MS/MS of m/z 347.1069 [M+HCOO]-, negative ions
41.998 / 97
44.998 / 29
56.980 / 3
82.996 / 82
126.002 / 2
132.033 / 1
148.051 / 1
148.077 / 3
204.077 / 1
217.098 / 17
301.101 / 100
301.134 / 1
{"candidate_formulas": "C16H18N2O2S (-0.7 ppm), C13H22ClF3S (+1.4 ppm), C8H20ClFN6OS (-1.6 ppm), C9H15FN8OS (+4.4 ppm); 24 CHNOPSFCl formulas within 5 ppm", "formula": "C16H18N2O2S", "fragments": "301.101 C16H17N2O2S-; 217.098 C12H13N2O2-; 82.996 C4H3S-; 41.998 CNO-", "diagnostic_ions": "41.998 = cyanate", "smiles": "CCc1ccc(C(=O)NCCNC(=O)c2cccs2)cc1", "instrument": "Orbitrap ID-X, MSn scans merged into one pseudo-MS2", "collision_energy": "NCE 15/20/40/60 merged"}
